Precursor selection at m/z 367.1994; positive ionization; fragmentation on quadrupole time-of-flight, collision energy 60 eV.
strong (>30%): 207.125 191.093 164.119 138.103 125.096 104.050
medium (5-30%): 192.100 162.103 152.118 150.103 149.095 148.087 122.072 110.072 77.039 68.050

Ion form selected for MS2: [M+H]+
MolecularFormula: C18H22N8O
Annotation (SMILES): CC(C)c1nc2n(n1)CC(NC(=O)Cn1nnc(-c3ccccc3)n1)CC2
